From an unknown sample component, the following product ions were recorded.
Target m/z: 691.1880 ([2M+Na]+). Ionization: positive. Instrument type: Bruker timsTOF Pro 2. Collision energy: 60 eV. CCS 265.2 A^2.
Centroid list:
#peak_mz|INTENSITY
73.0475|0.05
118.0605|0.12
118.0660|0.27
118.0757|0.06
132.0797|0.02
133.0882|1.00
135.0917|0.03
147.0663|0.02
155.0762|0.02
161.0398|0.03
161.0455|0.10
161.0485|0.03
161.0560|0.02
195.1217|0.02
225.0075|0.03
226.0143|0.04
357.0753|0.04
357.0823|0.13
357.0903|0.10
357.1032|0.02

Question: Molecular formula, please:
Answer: C16H18N2O4S
Question: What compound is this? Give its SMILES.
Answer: COC(=O)c1cc(S(=O)(=O)N2c3ccccc3CC2C)cn1C
